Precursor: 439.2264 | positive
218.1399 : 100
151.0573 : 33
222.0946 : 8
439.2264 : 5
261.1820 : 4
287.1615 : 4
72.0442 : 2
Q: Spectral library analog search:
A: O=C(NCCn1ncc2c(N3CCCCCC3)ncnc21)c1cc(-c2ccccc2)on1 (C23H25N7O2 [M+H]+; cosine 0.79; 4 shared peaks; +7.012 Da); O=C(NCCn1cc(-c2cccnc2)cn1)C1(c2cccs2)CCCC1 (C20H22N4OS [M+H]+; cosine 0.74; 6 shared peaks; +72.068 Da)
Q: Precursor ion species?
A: [M+H]+
Q: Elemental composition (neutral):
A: C23H30N6OS
Q: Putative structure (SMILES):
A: O=C(NCCn1ncc2c(N3CCCCCC3)ncnc21)C1(c2cccs2)CCCC1
Q: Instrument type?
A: Orbitrap ID-X
Q: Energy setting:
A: NCE 45%
